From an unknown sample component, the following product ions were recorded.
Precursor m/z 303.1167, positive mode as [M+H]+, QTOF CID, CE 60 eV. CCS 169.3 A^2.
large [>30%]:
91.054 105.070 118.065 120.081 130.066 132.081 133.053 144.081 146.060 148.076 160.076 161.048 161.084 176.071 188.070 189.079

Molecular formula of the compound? C16H18N2O2S
Tentative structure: COc1ccc(C)c2c1N(C(=O)c1cnc(C)s1)CCC2
Exam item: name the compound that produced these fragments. 8-methoxy-5-methyl-1-(2-methyl-1,3-thiazole-5-carbonyl)-1,2,3,4-tetrahydroquinoline
